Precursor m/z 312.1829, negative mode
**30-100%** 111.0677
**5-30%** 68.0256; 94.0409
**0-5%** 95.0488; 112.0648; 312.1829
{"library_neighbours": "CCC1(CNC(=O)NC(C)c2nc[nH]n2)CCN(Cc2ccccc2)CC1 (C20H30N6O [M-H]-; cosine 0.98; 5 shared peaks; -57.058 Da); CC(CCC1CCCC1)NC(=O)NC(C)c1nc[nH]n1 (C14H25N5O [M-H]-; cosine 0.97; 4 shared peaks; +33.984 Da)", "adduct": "[M-H]-", "formula": "C17H23N5O", "fragments": "111.0677 C4H7N4-, 94.0409 C4H4N3-, 68.0256 C2H2N3-", "name": "1-[cyclopentyl(phenyl)methyl]-3-[1-(1H-1,2,4-triazol-3-yl)ethyl]urea", "smiles": "CC(NC(=O)NC(c1ccccc1)C1CCCC1)c1nc[nH]n1", "instrument": "Bruker timsTOF Pro 2", "collision_energy": "20/40/60 eV combined", "ccs": "177.7"}
